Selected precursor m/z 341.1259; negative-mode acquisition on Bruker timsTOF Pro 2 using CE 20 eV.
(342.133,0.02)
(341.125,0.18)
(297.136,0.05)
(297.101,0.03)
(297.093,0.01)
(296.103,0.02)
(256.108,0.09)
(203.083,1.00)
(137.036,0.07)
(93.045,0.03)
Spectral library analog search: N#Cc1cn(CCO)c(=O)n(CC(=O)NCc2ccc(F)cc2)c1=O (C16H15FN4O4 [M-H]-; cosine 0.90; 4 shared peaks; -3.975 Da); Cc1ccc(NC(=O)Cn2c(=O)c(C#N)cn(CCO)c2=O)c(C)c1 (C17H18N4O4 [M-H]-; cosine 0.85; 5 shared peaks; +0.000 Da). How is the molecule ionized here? [M-H]-. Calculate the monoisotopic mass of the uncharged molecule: 342.1328. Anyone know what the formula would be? C17H18N4O4. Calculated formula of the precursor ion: C17H17N4O4-. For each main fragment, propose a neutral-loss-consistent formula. 297.136 C16H17N4O2-; 256.108 C14H14N3O2-; 137.036 C6H5N2O2-. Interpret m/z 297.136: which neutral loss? CO2. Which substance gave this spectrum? 2-[5-cyano-3-(2-hydroxyethyl)-2,6-dioxo-1,2,3,6-tetrahydropyrimidin-1-yl]-N-(2-ethylphenyl)acetamide. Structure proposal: CCc1ccccc1NC(=O)Cn1c(=O)c(C#N)cn(CCO)c1=O.
